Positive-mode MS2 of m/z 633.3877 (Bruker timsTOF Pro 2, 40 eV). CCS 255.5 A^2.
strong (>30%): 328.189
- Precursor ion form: [2M+Na]+
- Neutral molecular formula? C18H27NO3
- Give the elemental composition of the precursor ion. C36H54N2NaO6+
- MS2 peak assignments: 328.189 C18H27NNaO3+
